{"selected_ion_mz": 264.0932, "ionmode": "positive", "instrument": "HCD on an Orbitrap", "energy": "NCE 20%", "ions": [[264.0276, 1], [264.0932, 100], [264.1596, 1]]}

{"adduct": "[M+H]+", "neutral_mass": "263.0859", "candidate_formulas": "C16H10FN3 (+0.2 ppm), C8H14FN5O2S (+2.7 ppm), C7H16ClF2N3O3 (+4.2 ppm); 8 CHNOPSFCl formulas within 5 ppm", "formula": "C16H10FN3", "precursor_ion": "C16H11FN3+"}
